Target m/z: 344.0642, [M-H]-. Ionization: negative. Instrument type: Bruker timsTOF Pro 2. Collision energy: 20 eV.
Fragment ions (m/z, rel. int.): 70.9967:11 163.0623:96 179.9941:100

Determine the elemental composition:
C15H15N5OS2
Rings/DBs:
11
What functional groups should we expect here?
amide; thiophene; thiazole; pyrimidine
Structure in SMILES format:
Cc1nc(-c2ccsc2)sc1C(=O)NCCNc1ncccn1
Proper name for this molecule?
4-methyl-N-{2-[(pyrimidin-2-yl)amino]ethyl}-2-(thiophen-3-yl)-1,3-thiazole-5-carboxamide
